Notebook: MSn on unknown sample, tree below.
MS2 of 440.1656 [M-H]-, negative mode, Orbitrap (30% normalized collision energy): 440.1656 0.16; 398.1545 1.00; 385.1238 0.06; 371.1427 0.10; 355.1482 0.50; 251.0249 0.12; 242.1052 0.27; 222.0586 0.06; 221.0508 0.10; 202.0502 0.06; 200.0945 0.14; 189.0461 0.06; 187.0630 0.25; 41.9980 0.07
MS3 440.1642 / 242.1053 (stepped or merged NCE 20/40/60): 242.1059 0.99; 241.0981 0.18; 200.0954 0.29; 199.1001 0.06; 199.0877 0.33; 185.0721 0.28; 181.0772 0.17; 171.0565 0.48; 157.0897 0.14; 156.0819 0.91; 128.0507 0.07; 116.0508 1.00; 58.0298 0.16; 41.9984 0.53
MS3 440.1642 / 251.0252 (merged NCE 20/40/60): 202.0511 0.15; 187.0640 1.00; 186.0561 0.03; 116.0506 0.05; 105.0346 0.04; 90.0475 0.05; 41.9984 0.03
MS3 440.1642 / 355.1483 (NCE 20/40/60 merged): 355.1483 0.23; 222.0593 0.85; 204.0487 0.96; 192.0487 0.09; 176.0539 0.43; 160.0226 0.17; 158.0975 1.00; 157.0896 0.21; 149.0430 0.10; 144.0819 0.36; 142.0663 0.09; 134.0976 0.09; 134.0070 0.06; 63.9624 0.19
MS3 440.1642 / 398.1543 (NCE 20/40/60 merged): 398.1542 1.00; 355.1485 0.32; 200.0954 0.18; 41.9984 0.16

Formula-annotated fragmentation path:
C23H26N3O4S-, minus C9H12NO2S gives C14H14N2O2-
C23H26N3O4S-, minus C3H3NO2 gives C20H23N2O2S-
C23H26N3O4S-, minus C2H2O gives C21H24N3O3S-
- Composition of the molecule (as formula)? C23H27N3O4S
- Report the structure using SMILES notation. CCc1noc(NC(C)=O)c1-c1ccc(C)c(S(=O)(=O)Nc2c(C)cc(C)cc2C)c1
- What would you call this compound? N-(3-ETHYL-4-{4-METHYL-3-[(2,4,6-TRIMETHYLPHENYL)SULFAMOYL]PHENYL}-1,2-OXAZOL-5-YL)ACETAMIDE
